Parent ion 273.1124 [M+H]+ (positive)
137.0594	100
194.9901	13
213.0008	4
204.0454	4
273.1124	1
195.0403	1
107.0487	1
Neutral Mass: 272.1049
Candidate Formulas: C16H16O4 (+1.0 ppm), C9H16N6O2S (-1.5 ppm), C10H22Cl2N2O2 (-2.6 ppm), C9H13F5N4 (-3.4 ppm), C17H12N4 (-3.9 ppm); 15 CHNOPSFCl formulas within 5 ppm
Formula: C16H16O4
Fragments: 137.0594 C8H9O2+
Class: Phenylpropanoids and polyketides > Linear 1,3-diarylpropanoids
Np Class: Shikimates and Phenylpropanoids; Flavonoids
Smiles: COc1cc(O)ccc1CCC(=O)c1ccc(O)cc1
Name: Loureirin C
Main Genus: Dracaena
Instrument: Orbitrap ID-X
Collision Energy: NCE 15
